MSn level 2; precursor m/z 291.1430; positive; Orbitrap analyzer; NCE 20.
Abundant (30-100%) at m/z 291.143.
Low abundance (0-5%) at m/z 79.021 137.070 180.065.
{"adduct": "[M+Na]+", "candidate_formulas": "C12H20N4O3 (+0.9 ppm), C10H22F2N4S (+1.7 ppm), C9H21FN4O4 (-3.4 ppm), C7H21ClN8O (+4.1 ppm)", "formula": "C12H20N4O3", "rdbe": "5", "smiles": "C1CCCC(O)(CNC(=O)Cn2ncn(C)c2=O)C1"}
